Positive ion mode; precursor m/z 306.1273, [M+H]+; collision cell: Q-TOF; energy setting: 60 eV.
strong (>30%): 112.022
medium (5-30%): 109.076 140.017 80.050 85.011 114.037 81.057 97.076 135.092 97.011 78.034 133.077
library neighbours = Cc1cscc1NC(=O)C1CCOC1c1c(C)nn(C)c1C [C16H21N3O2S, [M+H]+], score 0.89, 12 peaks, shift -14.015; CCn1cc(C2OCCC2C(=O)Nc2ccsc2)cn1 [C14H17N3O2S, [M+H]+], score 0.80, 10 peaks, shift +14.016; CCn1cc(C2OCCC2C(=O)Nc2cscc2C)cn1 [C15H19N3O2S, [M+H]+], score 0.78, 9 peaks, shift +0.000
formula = C15H19N3O2S
groups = amide; thiophene; pyrazole
smiles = Cc1cscc1NC(=O)C1CCOC1c1cnn(C)c1C
